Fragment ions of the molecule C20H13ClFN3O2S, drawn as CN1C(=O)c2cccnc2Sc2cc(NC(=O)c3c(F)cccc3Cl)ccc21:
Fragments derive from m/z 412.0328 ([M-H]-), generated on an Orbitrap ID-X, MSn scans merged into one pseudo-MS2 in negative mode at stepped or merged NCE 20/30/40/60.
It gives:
above 30% of base peak: 412.0323 [C20H12ClFN3O2S-], 282.0341 [C14H8N3O2S-], 174.9971, 128.9906 [C6H3ClF-]
5-30%: 254.0391, 249.0542 [C14H7N3O2-], 57.9756, 41.9984 [CNO-]
